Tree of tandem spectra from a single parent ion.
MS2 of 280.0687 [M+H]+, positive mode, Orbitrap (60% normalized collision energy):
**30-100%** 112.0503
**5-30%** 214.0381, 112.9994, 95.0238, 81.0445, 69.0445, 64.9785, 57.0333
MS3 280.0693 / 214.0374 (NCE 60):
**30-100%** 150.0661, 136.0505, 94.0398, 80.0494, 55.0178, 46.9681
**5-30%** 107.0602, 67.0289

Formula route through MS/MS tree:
C8H15N3O6P+, minus CH6O3 gives C7H9N3O3P+
Which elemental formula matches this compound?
C8H14N3O6P
Which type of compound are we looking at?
Pyrimidines and pyrimidine derivatives
2D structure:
Nc1ccn(CC(CO)OCP(=O)(O)O)c(=O)n1
So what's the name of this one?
Cidofovir
